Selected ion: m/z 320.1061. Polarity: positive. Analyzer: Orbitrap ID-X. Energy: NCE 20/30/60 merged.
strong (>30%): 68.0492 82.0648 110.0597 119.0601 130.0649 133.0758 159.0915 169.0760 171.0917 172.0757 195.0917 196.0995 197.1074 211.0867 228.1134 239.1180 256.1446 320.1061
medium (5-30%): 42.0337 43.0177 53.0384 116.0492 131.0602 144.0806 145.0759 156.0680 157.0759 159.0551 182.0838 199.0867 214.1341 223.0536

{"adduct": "[M+H]+", "formula": "C15H17N3O3S", "fragments": "239.1180 C15H15N2O+; 110.0597 C6H8NO+; 68.0492 C4H6N+", "smiles": "Cc1noc(C)c1CN1c2ccccc2N(C2CC2)S1(=O)=O"}
